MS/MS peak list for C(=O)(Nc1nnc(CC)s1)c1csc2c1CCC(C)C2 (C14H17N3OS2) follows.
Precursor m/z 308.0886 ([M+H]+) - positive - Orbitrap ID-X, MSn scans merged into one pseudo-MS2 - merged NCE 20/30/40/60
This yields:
58.9949 6
91.0541 15
97.0105 8 C5H5S+
115.0541 9
117.0698 13
151.0575 8 C9H11S+
179.0525 100 C10H11OS+
308.0891 19 C14H18N3OS2+
